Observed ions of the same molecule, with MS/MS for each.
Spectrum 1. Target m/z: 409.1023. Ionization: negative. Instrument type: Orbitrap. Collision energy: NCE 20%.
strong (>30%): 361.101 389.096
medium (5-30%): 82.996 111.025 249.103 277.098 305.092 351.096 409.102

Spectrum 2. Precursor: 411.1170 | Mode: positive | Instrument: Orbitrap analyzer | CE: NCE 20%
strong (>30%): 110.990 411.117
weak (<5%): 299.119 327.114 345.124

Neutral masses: 410.1096 from 409.1023 as [M-H]-; 410.1097 from 411.1170 as [M+H]+.
{"formula": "C22H19FN2O3S", "fragments": "from the [M-H]- precursor, 389.096 C22H17N2O3S-; 361.101 C21H17N2O2S-; 351.096 C20H16FN2OS-; 305.092 C18H13N2O3-; 111.025 C6H4FO-", "smiles": "O=C(COc1ccccc1F)Nc1ccc2c(c1)CN(C(=O)c1cccs1)CC2"}
